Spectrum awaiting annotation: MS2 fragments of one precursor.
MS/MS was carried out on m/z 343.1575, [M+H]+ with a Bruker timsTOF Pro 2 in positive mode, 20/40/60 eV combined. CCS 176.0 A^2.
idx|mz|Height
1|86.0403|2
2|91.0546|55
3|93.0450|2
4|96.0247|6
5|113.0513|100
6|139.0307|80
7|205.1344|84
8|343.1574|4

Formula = C18H19FN4O2
Smiles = c1(F)cnccc1NC(=O)NCC1CC(=O)N(Cc2ccccc2)C1
